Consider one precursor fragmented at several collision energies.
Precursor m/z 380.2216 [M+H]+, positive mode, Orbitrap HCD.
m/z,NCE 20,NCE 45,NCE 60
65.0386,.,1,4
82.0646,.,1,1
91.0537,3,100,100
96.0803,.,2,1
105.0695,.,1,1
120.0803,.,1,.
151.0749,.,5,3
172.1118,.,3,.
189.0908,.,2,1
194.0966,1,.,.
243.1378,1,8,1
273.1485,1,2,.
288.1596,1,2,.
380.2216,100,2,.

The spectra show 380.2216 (C24H30NO3+) as the strongest signal at low energy, with 91.0537 (C7H7+) taking its place at high energy.
formula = C24H29NO3
smiles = COc1cc2c(cc1OC)C(=O)C(CC1CCN(Cc3ccccc3)CC1)C2
name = donepezil
